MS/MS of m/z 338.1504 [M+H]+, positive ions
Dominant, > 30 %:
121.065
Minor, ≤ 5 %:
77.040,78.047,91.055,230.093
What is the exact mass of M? 337.1426. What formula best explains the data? C19H19N3O3. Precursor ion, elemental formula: C19H20N3O3+. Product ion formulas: 230.093 C12H12N3O2+, 121.065 C8H9O+. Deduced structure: COc1ccc(CNc2nccn(-c3ccc(OC)cc3)c2=O)cc1. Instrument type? Bruker timsTOF Pro 2. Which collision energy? 40 eV. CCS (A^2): 184.9.
